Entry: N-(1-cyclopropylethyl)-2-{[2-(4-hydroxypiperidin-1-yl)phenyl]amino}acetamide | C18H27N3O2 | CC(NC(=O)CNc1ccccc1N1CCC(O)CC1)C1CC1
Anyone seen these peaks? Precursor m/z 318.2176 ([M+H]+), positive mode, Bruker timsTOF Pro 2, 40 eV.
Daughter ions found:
m/z, rel_int
205.135, 35
187.124, 100
185.108, 8
173.108, 14
161.108, 79
149.108, 10
147.092, 8
146.084, 16
133.077, 62
121.076, 8
120.069, 18
119.061, 23
Collision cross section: 178.8
